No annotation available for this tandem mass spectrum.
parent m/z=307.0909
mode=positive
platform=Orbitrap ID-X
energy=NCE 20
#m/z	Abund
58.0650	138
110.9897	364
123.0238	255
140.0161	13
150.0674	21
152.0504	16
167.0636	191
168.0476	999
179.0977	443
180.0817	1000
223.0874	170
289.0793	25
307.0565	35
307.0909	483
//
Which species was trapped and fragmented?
[M+H]+
Q: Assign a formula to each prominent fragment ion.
180.0817 C10H11FNO+, 179.0977 C10H12FN2+, 168.0476 C8H10NOS+
Precursor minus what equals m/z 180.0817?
C5H5NOS
Neutral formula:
C15H15FN2O2S
Count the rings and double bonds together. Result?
9
Proposed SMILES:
O=C(NCCCNC(=O)c1ccccc1F)c1cccs1
